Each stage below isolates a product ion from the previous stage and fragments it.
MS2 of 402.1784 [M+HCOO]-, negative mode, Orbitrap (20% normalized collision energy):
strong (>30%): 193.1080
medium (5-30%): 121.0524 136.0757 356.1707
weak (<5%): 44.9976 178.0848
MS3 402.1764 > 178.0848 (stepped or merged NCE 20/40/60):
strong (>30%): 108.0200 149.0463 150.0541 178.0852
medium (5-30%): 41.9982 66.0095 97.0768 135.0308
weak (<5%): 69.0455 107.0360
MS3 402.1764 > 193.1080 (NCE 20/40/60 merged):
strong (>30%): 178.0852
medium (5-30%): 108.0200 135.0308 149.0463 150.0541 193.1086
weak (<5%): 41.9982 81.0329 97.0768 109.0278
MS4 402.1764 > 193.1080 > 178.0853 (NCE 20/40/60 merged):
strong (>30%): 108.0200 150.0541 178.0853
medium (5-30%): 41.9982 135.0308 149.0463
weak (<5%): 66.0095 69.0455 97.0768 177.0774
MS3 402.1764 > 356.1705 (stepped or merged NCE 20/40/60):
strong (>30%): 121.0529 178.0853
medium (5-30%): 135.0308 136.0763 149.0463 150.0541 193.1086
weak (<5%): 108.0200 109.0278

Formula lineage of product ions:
C19H24N5O5- -(CH2O2)-> C18H22N5O3-
- What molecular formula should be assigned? C18H23N5O3
- Structure, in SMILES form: COc1ccc(NC(=O)Nc2cnc(OC)nc2N2CCCC2)c(C)c1
